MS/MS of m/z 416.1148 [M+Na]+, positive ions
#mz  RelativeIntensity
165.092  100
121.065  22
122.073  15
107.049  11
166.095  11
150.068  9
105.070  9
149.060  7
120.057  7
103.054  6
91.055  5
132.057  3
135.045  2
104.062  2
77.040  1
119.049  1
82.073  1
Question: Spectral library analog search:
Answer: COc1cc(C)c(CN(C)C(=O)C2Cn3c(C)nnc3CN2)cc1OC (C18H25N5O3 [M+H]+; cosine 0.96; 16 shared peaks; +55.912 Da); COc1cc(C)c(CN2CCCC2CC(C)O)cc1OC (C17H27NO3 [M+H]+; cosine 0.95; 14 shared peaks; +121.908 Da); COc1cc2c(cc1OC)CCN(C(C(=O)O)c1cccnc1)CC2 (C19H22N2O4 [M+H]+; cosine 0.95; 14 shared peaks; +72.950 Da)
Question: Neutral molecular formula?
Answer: C19H23NO6S
Question: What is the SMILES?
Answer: COc1cc(C)c(CN(C)S(=O)(=O)c2ccc3c(c2)OCCO3)cc1OC
Question: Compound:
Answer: N-[(4,5-dimethoxy-2-methylphenyl)methyl]-N-methyl-2,3-dihydro-1,4-benzodioxine-6-sulfonamide
Question: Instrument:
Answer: Bruker timsTOF Pro 2
Question: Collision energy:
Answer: 60 eV
Question: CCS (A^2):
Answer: 198.7
